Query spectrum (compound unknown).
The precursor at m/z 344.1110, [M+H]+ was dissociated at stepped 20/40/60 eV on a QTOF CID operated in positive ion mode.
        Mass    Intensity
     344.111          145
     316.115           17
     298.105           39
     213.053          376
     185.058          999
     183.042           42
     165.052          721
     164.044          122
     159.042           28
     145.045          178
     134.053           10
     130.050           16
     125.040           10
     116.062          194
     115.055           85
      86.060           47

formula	C16H16F3NO4
smiles	FC(F)(F)c1cccc(C2(C(=O)N3CCOC(C(=O)O)C3)CC2)c1
